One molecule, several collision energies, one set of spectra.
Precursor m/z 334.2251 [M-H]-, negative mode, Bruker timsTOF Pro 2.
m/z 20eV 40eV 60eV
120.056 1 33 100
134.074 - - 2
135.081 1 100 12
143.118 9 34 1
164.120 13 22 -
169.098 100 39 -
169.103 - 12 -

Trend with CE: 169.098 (C8H13N2O2-) dominant early, 120.056 (C6H6N3-) dominant late.
formula: C17H29N5O2
smiles: CCC(C)NC(=O)C(C)NC(=O)Nc1ccc(N(CC)CC)nc1
name: N-(butan-2-yl)-2-({[6-(diethylamino)pyridin-3-yl]carbamoyl}amino)propanamide
